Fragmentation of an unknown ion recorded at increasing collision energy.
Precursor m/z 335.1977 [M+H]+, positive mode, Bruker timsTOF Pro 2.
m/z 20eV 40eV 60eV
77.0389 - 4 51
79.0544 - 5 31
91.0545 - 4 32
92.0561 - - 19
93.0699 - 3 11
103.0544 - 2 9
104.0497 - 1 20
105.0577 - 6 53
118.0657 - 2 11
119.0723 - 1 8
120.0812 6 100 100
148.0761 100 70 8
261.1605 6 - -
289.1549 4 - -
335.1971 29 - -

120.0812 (C8H10N+) becomes the base peak at high energy, while 148.0761 (C9H10NO+) holds that role at low energy.
fragments	148.0761 C9H10NO+, 120.0812 C8H10N+, 118.0657 C8H8N+, 105.0577 C7H7N+, 104.0497 C7H6N+, 91.0545 C7H7+, 79.0544 C6H7+, 77.0389 C6H5+
formula	C18H26N2O4
name	ethyl 2-{1-[3-(dimethylamino)phenyl]-N-[(oxolan-2-yl)methyl]formamido}acetate
smiles	CCOC(=O)CN(CC1CCCO1)C(=O)c1cccc(N(C)C)c1
